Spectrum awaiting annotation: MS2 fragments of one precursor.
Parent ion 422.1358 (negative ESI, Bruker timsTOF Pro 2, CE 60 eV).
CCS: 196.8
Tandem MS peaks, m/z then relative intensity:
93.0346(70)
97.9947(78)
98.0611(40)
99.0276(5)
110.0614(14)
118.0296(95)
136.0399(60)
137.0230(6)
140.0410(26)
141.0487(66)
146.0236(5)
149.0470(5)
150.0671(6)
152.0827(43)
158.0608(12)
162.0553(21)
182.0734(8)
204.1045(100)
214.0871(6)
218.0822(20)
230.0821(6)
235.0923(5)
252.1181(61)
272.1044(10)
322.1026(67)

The [M-H]- assignment implies a neutral mass of 422.1358 + 1.0073 = 423.1431 Da.
Mass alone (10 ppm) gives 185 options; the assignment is C20H23F2N3O3S, error +0.6 ppm, RDBE 10.
Main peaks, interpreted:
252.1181 C12H18N3OS-, loss of C8H4F2O2
162.0553 C9H8NO2-, loss of C11H14F2N2OS
141.0487 C6H9N2S-, loss of C14H13F2NO3
140.0410 C6H8N2S-, loss of C14H14F2NO3
136.0399 C7H6NO2-, loss of C13H16F2N2OS
118.0296 C7H4NO-, loss of C13H18F2N2O2S
98.0611 C5H8NO-, loss of C15H14F2N2O2S
97.9947 C3H2N2S-, loss of C17H20F2NO3
93.0346 C6H5O-, loss of C14H17F2N3O2S
Substructure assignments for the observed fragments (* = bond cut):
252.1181 *N1CCCC(C(=O)Nc2nc(C(C)C)cs2)C1
141.0487 *Nc1nc(C(C)C)cs1
140.0410 *Nc1nc(C(C)C)cs1
136.0399 *C(=O)C1CCCN(C(*)=O)C1
Identified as CC(C)c1csc(NC(=O)C2CCCN(C(=O)c3ccccc3OC(F)F)C2)n1 (molecular formula C20H23F2N3O3S).
